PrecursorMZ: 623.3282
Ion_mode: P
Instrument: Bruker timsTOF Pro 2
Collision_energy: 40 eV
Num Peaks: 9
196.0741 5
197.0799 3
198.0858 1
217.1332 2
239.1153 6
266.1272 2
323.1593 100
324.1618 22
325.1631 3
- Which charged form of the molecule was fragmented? [2M+Na]+
- Calc. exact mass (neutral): 300.1699
- What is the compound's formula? C15H20N6O
- Which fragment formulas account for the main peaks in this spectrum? 323.1593 C15H20N6NaO+, 239.1153 C13H16N2NaO+, 196.0741 C11H11NNaO+
- Putative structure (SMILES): CN(Cc1nnnn1C)C1CCCN(c2ccccc2)C1=O
